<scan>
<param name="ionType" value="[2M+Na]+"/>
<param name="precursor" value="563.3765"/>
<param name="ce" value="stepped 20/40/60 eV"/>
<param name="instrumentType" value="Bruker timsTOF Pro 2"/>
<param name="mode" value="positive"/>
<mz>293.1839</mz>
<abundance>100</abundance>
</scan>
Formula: C14H26N2O3
Precursor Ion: C28H52N4NaO6+
Fragments: 293.1839 C14H26N2NaO3+
